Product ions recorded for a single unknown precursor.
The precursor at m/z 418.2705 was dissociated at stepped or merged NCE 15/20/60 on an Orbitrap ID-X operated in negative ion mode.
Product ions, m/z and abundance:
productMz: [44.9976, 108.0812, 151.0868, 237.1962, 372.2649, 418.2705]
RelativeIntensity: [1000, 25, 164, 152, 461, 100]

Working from [M+HCOO]-: M = 418.2705 - 44.9982 = 373.2723 Da.
Candidate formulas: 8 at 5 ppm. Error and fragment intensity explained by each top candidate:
C17H36ClN7 +0.6 ppm, 100%
C12H33F2N9O2 -0.6 ppm, 90%
C22H35N3O2 -1.7 ppm, 100%
C15H35N9S -3.5 ppm, 100%
C19H36FN3O3 -4.8 ppm, 100%
Fragment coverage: C22H35N3O2 equals C17H36ClN7. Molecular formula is C22H35N3O2 (-1.7 ppm, RDBE 7).
Product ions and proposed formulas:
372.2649 C22H34N3O2-, loss of formic acid from the adduct (CH2O2)
237.1962 C14H25N2O-, loss of C9H11NO3
151.0868 C8H11N2O-, loss of C15H25NO3
Matched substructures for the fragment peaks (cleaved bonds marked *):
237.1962 *N1CCC(CC(=O)NC2CCCCCC2)CC1
151.0868 *N(*)C(=O)c1[nH]c(C)c(C)c1C
Compound: Cc1[nH]c(C(=O)N2CCC(CC(=O)NC3CCCCCC3)CC2)c(C)c1C; Formula: C22H35N3O2
